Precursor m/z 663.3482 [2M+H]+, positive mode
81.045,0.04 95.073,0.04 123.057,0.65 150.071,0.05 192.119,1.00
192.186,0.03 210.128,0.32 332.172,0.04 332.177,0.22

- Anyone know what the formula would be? C18H22FN3O2
- Annotation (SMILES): O=C(CCc1cnc[nH]1)N1CCC(O)(Cc2ccccc2F)CC1
- Which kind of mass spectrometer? Bruker timsTOF Pro 2
- Energy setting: 60 eV
- Collision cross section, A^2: 287.7
